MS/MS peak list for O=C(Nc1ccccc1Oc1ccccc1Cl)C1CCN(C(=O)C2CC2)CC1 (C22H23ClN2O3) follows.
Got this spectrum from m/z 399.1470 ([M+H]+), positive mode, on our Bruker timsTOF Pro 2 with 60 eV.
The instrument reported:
67.055 / 3 = C5H7+; 68.050 / 2 = C4H6N+; 69.034 / 13 = C4H5O+; 82.065 / 2 = C5H8N+; 84.081 / 78 = C5H10N+; 93.058 / 2 = C6H7N+; 94.065 / 14 = C6H8N+; 112.076 / 100 = C6H10NO+; 185.083 / 2
Collision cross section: 191.8
